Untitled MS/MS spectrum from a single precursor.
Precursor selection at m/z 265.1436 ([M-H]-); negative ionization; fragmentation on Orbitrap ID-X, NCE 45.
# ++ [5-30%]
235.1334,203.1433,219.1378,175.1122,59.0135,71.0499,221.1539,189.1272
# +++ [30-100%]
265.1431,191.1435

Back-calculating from [M-H]-, 265.1436 + 1.0073 yields a neutral mass of 266.1509 Da.
Mass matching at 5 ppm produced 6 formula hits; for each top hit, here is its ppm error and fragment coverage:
C10H23ClN4O2 -0.3 ppm, 79%
C9H23N4O3P +0.4 ppm, 84%
C8H19FN6O3 +2.3 ppm, 71%
C15H22O4 -3.5 ppm, 100%
Preferred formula C15H22O4 -- -3.5 ppm, RDBE 5, strongest fragment support.
With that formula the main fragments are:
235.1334 C14H19O3-, loss of formaldehyde (CH2O)
219.1378 C14H19O2-, loss of formic acid (or H2O + CO) (CH2O2)
203.1433 C14H19O-, loss of CH2O3
191.1435 C13H19O-, loss of C2H2O3
175.1122 C12H15O-, loss of C3H6O3
Cleaved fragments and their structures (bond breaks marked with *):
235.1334 *C1(C)CC23C(C)C(=O)CC2C1CCC3C(=O)O
219.1378 *C1CCC2C3CC(=O)C(C)C13CC2(C)CO
203.1433 *CC1(C)CC23C(*)CCC1C2CC(=O)C3C
191.1435 *C1CCC2C3CC(=O)C(C)C13CC2(*)C
Which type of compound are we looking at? Diterpenoids
Structure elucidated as CC1C(=O)CC2C3CCC(C(=O)O)C12CC3(C)CO; its formula is C15H22O4.
